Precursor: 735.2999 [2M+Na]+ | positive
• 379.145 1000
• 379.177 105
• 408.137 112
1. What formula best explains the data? C17H22F2N2O4
2. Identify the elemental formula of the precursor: C34H44F4N4NaO8+
3. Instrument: Bruker timsTOF Pro 2
4. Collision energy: 60 eV
5. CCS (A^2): 250.9
